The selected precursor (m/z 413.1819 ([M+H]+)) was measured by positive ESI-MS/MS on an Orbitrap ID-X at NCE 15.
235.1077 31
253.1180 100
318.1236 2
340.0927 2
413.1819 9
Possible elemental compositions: C21H24N4O5 (-0.1 ppm), C13H26ClFN8O4 (-0.8 ppm), C21H30ClFN2OS (-1.3 ppm), C13H28N6O7S (+1.5 ppm); 63 CHNOPSFCl formulas within 5 ppm. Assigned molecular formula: C21H24N4O5. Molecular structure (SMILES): CCC(C)NC(=O)Cn1cccc(-c2nc(-c3ccc(OC)c(OC)c3)no2)c1=O. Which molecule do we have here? N-(BUTAN-2-YL)-2-{3-[3-(3,4-DIMETHOXYPHENYL)-1,2,4-OXADIAZOL-5-YL]-2-OXO-1,2-DIHYDROPYRIDIN-1-YL}ACETAMIDE.
